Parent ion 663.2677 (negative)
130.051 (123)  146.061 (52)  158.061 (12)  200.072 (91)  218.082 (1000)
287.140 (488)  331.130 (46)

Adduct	[2M-H]-
Formula	C17H20N2O5
Fragments	287.140 C16H19N2O3-; 218.082 C12H12NO3-; 130.051 C5H8NO3-
Smiles	O=C1Cc2cc(CCCC(=O)N3CCOCC3C(=O)O)ccc2N1
Instrument	Bruker timsTOF Pro 2
Collision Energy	60 eV
Ccs	238.9
